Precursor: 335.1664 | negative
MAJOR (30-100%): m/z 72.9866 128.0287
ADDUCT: [M-H]-
FORMULA: C15H24N6OS
GROUPS: urea; pyrazole
NAME: 1-[1-(1-tert-butyl-3-methyl-1H-pyrazol-4-yl)ethyl]-3-(5-ethyl-1,3,4-thiadiazol-2-yl)urea
SMILES: CCc1nnc(NC(=O)NC(C)c2cn(C(C)(C)C)nc2C)s1
INSTRUMENT: Bruker timsTOF Pro 2
COLLISION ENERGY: 40 eV
CCS: 190.6
